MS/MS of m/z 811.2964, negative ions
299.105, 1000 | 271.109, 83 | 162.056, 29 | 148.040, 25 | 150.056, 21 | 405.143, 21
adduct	[2M-H]-
neutral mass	406.1529
formula	C23H22N2O5
fragments	299.105 C16H15N2O4-; 271.109 C15H15N2O3-
smiles	c1cccc2c1OC(C)C(=O)N2CC(=O)N(Cc1ccc(O)cc1)Cc1ccco1
instrument	Bruker timsTOF Pro 2
collision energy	stepped 20/40/60 eV
ccs	278.9
